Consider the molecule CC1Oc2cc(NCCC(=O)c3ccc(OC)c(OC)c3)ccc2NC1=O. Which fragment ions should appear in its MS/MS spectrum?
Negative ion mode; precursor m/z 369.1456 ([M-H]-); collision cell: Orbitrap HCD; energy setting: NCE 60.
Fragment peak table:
108.021 [80] 121.029 [50] [C7H5O2-] 121.040 [115] [C6H5N2O-] 122.036 [519] [C7H6O2-] 123.055 [47] [C6H7N2O-] 133.040 [35] [C7H5N2O-] 135.055 [532] [C7H7N2O-] 145.039 [352] [C8H5N2O-] 147.055 [124] [C8H7N2O-] 149.070 [33] 150.031 [1000] [C8H6O3-] 151.039 [107] [C8H7O3-] 159.055 [48] [C9H7N2O-] 161.034 [262] [C8H5N2O2-] 161.071 [645] [C9H9N2O-] 171.055 [239] [C10H7N2O-] 177.066 [101] [C9H9N2O2-] 189.065 [552] [C10H9N2O2-]
